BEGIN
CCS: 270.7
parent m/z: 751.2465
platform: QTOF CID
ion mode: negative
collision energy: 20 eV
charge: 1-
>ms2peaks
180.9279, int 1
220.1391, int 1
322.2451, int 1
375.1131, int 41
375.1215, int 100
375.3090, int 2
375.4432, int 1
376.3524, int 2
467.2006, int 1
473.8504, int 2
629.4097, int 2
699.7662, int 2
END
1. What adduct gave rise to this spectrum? [2M-H]-
2. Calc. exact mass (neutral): 376.1257
3. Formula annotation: C19H21FN2O3S
4. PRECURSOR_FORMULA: C38H41F2N4O6S2-
